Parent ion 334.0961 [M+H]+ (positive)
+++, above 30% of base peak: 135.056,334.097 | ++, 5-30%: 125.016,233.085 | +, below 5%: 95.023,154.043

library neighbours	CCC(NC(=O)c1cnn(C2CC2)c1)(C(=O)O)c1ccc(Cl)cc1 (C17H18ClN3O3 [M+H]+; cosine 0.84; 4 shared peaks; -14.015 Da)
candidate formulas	C16H16ClN3O3 (+2.4 ppm), C15H16N3O4P (+2.9 ppm), C13H20Cl2F3NO (+4.3 ppm), C10H17ClN7O2P (+5.5 ppm); 76 CHNOPSFCl formulas within 10 ppm
formula	C16H16ClN3O3
diagnostic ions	125.016 = chlorobenzyl
groups	carboxylic acid, amide, benzene ring, pyrazole, aryl chloride
smiles	O=C(O)CN(Cc1ccc(Cl)cc1)C(=O)c1cnn(C2CC2)c1
name	2-{N-[(4-chlorophenyl)methyl]-1-(1-cyclopropyl-1H-pyrazol-4-yl)formamido}acetic acid
instrument	Bruker timsTOF Pro 2
collision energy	20 eV
ccs	262.1
